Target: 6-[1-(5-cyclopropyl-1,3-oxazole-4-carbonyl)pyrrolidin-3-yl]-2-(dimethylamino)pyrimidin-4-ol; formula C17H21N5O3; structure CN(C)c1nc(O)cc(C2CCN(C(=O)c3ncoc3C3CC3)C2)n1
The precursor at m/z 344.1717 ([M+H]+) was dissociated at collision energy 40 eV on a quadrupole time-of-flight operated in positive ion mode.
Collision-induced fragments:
ABUNDANT: 108.045 / 136.040. LESS ABUNDANT: 80.050 / 122.061 / 180.114 / 192.113 / 207.124 / 210.125 / 344.171. LOW ABUNDANCE: 71.060 / 78.034 / 81.034 / 94.029 / 178.098 / 209.141 / 235.119.
Ion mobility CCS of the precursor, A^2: 179.6
